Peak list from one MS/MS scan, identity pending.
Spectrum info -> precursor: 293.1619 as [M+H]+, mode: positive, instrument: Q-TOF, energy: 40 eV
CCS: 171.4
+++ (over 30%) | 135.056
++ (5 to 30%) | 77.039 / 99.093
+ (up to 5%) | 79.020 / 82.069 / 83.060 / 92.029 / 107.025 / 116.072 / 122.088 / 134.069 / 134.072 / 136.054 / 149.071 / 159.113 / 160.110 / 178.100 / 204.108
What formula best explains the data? C14H20N4O3. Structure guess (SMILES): COCC(=O)N1CCN(C(=O)c2cc(C3CC3)[nH]n2)CC1. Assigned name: 1-[4-(5-cyclopropyl-1H-pyrazole-3-carbonyl)piperazin-1-yl]-2-methoxyethan-1-one.
